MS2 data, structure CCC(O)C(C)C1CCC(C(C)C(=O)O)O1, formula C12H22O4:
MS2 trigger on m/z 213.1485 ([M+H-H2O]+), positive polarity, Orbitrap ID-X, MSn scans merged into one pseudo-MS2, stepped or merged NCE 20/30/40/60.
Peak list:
strong (>30%): 71.0853
medium (5-30%): 213.1486 195.1379 139.1117 121.1011 99.0803 95.0855 93.0698 69.0698 55.0543 43.0543 41.0387
weak (<5%): 167.1431 149.1324 125.0595 91.0543 81.0698 77.0385 67.0543 51.0230
